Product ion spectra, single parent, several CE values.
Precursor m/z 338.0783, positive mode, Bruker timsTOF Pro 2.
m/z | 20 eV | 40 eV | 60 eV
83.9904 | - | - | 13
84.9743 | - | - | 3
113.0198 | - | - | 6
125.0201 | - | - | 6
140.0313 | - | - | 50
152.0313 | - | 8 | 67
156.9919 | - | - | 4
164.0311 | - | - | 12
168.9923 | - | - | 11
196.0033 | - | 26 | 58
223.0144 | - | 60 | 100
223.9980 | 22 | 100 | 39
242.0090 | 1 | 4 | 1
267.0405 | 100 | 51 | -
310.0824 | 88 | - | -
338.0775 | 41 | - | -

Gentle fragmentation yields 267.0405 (C12H9F2N2OS+) as the main ion, while stronger fragmentation makes 223.0144 (C10H5F2N2S+) the main ion.
Adduct	[M+H]+
Fragments	310.0824 C14H14F2N3OS+, 267.0405 C12H9F2N2OS+, 223.9980 C10H4F2NOS+, 223.0144 C10H5F2N2S+, 196.0033 C9H4F2NS+, 83.9904 C3H2NS+
Formula	C15H13F2N3O2S
Smiles	CC1C(=O)NCCN1C(=O)c1csc(-c2ccc(F)c(F)c2)n1
Name	4-[2-(3,4-difluorophenyl)-1,3-thiazole-4-carbonyl]-3-methylpiperazin-2-one
